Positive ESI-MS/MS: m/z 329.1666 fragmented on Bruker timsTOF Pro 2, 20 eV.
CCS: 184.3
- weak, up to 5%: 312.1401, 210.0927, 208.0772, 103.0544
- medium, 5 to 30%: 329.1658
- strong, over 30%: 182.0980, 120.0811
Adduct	[M+H]+
Candidate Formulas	C10H24N4O8 (-0.3 ppm), C19H21FN2O2 (+1.9 ppm), C14H22ClFN6 (+4.5 ppm), C15H30Cl2O3 (+6.5 ppm); 43 CHNOPSFCl formulas within 10 ppm
Formula	C19H21FN2O2
Diagnostic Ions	120.0811 = phenylalanine immonium
Smiles	NC(Cc1ccccc1)C(=O)N1CCOC(c2cccc(F)c2)C1
Name	(2S)-2-amino-1-[2-(3-fluorophenyl)morpholin-4-yl]-3-phenylpropan-1-one
